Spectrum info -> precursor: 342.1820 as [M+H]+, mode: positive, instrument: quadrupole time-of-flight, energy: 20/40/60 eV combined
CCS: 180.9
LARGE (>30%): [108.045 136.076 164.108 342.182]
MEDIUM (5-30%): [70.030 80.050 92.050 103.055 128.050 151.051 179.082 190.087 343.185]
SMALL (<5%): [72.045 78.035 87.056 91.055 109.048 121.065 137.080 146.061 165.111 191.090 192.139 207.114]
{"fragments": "164.108 C10H14NO+, 136.076 C8H10NO+, 108.045 C6H6NO+", "formula": "C19H23N3O3", "smiles": "CCOc1ncccc1CNC(=O)N1CCOCC1c1ccccc1"}
